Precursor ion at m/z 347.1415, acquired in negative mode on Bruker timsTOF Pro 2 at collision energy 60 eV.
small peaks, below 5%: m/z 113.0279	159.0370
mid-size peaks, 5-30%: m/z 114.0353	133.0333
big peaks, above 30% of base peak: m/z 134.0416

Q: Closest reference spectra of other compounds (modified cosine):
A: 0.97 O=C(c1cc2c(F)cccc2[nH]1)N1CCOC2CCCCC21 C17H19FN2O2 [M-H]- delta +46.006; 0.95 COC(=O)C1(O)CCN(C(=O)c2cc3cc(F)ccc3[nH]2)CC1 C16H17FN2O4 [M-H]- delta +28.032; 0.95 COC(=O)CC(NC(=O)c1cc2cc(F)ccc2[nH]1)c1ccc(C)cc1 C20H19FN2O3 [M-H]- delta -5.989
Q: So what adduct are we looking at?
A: [M-H]-
Q: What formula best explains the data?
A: C18H21FN2O4
Q: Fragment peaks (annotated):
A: 134.0416 C8H5FN-; 133.0333 C8H4FN-; 114.0353 C8H4N-
Q: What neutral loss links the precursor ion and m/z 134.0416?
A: C10H15NO4
Q: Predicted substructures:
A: carboxylic acid, amide, benzene ring, indole, aryl fluoride
Q: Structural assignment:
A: CCOC1CC(NC(=O)c2cc3cc(F)ccc3[nH]2)(C(=O)O)C1(C)C
